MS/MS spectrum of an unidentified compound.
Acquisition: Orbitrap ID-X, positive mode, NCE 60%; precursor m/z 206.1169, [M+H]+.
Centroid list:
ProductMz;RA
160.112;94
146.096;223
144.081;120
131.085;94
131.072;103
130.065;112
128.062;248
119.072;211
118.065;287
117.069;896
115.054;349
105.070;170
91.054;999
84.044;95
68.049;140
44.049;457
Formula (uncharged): C12H15NO2. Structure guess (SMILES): O=C(O)C1CNCC(c2ccccc2)C1.
